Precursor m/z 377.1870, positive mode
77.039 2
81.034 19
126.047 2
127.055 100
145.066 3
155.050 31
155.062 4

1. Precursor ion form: [M+H]+
2. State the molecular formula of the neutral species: C23H24N2O3
3. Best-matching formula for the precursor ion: C23H25N2O3+
4. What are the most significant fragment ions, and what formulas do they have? 155.050 C11H7O+; 127.055 C10H7+; 81.034 C5H5O+
5. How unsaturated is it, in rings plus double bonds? 13
6. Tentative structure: CN(Cc1ccco1)C(=O)C1CCN(C(=O)c2cccc3ccccc23)CC1
7. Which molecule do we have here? N-[(furan-2-yl)methyl]-N-methyl-1-(naphthalene-1-carbonyl)piperidine-4-carboxamide
8. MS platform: Bruker timsTOF Pro 2
9. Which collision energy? 60 eV
10. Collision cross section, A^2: 190.9
